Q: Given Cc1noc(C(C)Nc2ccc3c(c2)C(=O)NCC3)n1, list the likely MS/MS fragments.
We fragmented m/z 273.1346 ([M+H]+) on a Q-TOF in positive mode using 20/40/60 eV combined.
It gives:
{"ms2": [[189.103, 1.000, "C11H13N2O+"], [146.097, 0.308, "C10H12N+"], [131.074, 0.081, "C9H9N+"], [115.053, 0.054], [77.039, 0.045, "C6H5+"], [130.068, 0.032], [129.070, 0.032, "C10H9+"]]}
